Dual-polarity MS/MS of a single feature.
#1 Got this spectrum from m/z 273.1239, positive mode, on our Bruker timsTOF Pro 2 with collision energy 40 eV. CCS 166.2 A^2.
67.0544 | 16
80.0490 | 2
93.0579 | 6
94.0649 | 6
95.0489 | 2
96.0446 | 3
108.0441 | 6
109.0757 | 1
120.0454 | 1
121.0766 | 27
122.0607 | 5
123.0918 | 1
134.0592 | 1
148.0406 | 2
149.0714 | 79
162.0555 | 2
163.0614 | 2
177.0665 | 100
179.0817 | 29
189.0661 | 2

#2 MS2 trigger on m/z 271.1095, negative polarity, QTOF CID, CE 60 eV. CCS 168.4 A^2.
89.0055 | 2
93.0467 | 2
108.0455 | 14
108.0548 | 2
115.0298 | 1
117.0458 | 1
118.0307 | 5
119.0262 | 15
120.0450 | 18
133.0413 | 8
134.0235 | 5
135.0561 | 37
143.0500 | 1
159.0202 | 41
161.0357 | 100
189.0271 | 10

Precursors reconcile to 272.1166 from 273.1239 as [M+H]+, 272.1168 from 271.1095 as [M-H]-.
formula	C15H16N2O3
fragments	from the [M+H]+ precursor, 179.0817 C9H11N2O2+, 177.0665 C9H9N2O2+, 149.0714 C8H9N2O+, 121.0766 C7H9N2+, 67.0544 C5H7+
name	N-(4-methyl-3-oxo-3,4-dihydro-2H-1,4-benzoxazin-7-yl)cyclopent-3-ene-1-carboxamide
smiles	CN1C(=O)COc2cc(NC(=O)C3CC=CC3)ccc21
